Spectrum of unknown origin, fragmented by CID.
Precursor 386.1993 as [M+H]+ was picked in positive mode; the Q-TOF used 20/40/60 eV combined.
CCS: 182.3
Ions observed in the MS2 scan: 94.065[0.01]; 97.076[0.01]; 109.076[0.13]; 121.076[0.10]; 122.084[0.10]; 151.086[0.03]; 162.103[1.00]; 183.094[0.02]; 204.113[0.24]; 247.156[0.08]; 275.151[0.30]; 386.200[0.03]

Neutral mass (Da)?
385.1914
Report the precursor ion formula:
C20H25FN5O2+
Fragment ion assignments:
275.151 C14H19N4O2+; 204.113 C11H14N3O+; 162.103 C9H12N3+; 151.086 C8H11N2O+; 121.076 C7H9N2+; 109.076 C6H9N2+
Calculated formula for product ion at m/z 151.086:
C8H11N2O+
For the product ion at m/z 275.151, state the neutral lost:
C6H6FN
Candidate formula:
C20H24FN5O2
Index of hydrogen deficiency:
11
Present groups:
amide; nitrile; benzene ring; pyrazole; aryl fluoride
Deduced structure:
c1ccc(NC(=O)CN(C)C(=O)CCc2c(C)nn(CCC#N)c2C)cc1F
